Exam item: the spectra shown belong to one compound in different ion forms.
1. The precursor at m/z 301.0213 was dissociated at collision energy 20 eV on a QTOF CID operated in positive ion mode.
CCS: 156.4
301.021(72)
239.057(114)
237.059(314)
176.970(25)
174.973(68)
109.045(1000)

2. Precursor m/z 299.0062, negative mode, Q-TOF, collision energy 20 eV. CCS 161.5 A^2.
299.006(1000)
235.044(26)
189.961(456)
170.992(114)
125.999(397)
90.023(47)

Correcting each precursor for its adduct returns 300.0140 from 301.0213 as [M+H]+, 300.0135 from 299.0062 as [M-H]-.
Formula	C12H10ClFN2O2S
Fragments	from the [M+H]+ precursor, 174.973 C5H4ClN2OS+, 109.045 C7H6F+
Name	N-(4-chloropyridin-2-yl)-1-(3-fluorophenyl)methanesulfonamide
Smiles	O=S(=O)(Cc1cccc(F)c1)Nc1cc(Cl)ccn1
